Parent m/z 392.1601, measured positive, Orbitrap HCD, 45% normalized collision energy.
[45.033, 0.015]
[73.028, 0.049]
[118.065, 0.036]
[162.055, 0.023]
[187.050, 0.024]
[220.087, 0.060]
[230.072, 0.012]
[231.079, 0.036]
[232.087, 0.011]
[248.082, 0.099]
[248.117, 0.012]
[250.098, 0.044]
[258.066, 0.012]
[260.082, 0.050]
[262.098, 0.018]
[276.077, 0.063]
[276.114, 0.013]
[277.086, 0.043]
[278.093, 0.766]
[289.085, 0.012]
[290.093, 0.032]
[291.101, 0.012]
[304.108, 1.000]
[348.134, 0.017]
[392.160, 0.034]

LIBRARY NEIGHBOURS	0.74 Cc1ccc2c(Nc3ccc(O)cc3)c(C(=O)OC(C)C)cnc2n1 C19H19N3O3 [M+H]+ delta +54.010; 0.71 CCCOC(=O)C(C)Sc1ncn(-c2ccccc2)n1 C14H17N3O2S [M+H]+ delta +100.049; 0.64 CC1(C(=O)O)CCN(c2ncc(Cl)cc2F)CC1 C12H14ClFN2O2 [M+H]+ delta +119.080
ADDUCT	[M+H]+
FORMULA	C22H21N3O4
FRAGMENTS	118.065 C8H8N+
SMILES	C#Cc1cccc(Nc2ncnc3cc4c(cc23)OCCOCCOCCO4)c1
NAME	Icotinib
